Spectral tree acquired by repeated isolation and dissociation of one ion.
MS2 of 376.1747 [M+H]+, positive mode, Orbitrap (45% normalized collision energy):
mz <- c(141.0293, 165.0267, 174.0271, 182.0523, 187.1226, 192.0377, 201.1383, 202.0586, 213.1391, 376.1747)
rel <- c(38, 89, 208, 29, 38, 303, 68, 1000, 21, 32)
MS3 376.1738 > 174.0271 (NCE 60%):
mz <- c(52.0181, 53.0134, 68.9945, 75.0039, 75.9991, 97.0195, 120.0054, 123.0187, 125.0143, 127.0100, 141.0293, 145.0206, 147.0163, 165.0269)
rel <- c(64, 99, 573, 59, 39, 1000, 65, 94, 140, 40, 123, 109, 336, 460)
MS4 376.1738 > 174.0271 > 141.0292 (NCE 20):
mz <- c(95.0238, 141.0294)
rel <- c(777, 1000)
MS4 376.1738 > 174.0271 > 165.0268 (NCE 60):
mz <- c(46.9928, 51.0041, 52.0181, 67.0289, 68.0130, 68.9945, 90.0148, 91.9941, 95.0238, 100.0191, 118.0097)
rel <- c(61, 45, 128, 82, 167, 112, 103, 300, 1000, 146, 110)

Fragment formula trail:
C19H21F3N5+ -(C13H18N2)-> C6H3F3N3+
formula: C19H20F3N5
smiles: c12ccccc1n(C1CN(c3nccc(C(F)(F)F)n3)C1)c(C(C)(C)C)n2
